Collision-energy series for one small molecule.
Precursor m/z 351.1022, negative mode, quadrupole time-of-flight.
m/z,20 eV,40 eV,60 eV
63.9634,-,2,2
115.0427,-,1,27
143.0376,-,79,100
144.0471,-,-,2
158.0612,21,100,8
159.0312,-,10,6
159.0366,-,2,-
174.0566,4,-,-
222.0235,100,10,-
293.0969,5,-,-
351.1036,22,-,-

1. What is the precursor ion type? [M-H]-
2. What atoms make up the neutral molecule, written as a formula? C16H20N2O5S
3. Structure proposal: CCC(C)N(CC(=O)O)S(=O)(=O)c1ccc(OC)c2cccnc12
